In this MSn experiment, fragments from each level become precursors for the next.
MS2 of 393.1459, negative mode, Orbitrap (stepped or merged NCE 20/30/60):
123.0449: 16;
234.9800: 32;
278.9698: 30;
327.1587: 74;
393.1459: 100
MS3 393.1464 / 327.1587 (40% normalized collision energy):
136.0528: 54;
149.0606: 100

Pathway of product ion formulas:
C21H26ClO5-, minus CH3ClO gives C20H23O4-
1. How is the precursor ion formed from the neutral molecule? [M+Cl]-
2. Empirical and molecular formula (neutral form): C21H26O5
3. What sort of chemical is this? Steroids and steroid derivatives / Hydroxysteroids
4. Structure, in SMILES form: CC12C=CC(=O)C=C1CCC1C2C(=O)CC2(C)C1CCC2(O)C(=O)CO
5. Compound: prednisone
